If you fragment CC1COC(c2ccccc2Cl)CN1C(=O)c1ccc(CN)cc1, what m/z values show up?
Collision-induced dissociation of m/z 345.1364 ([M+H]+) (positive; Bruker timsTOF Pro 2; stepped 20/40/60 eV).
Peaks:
134.0609 100
345.1376 42
89.0397 23
105.0345 17
106.0660 12
227.0631 11
192.1006 8
116.0506 7
77.0400 5
79.0555 4
194.0740 3
191.0862 2
91.0553 2
